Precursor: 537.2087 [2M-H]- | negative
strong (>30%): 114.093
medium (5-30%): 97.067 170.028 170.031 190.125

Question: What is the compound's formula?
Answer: C13H19NO3S
Question: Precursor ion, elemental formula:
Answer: C26H37N2O6S2-
Question: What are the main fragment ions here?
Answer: 170.028 C7H8NO2S-; 114.093 C6H12NO-; 97.067 C6H9O-
Question: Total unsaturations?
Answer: 5
Question: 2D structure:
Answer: CC(C)(C)CC(=O)NC(CC(=O)O)c1cccs1
Question: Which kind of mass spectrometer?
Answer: Bruker timsTOF Pro 2
Question: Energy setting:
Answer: 60 eV
Question: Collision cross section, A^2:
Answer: 226.1
